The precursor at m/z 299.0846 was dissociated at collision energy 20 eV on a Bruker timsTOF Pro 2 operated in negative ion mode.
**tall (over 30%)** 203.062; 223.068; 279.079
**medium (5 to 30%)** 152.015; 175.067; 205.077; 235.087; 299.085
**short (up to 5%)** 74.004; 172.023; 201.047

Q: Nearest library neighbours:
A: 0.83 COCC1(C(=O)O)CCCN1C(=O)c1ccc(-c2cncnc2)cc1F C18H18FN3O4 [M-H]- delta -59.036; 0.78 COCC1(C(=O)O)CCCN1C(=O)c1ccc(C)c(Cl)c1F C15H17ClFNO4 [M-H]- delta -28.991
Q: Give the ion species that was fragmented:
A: [M-H]-
Q: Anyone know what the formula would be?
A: C13H14F2N2O4
Q: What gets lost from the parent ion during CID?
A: FH (hydrogen fluoride) to 279.079
Q: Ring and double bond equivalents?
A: 7
Q: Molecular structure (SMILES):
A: COCC1(C(=O)O)CCCN1C(=O)c1ncc(F)cc1F
Q: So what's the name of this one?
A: 1-(3,5-difluoropyridine-2-carbonyl)-2-(methoxymethyl)pyrrolidine-2-carboxylic acid
